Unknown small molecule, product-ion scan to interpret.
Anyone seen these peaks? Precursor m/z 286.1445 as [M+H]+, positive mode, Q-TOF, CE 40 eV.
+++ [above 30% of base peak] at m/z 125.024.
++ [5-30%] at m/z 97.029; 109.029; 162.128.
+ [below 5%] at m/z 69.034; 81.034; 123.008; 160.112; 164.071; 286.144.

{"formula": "C17H19NO3", "smiles": "O=C(O)c1occc1CN1CCC(c2ccccc2)CC1", "name": "3-[(4-phenylpiperidin-1-yl)methyl]furan-2-carboxylic acid"}
